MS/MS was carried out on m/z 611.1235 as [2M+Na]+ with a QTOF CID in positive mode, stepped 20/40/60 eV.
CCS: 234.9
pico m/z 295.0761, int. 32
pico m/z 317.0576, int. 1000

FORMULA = C13H14N2O4S
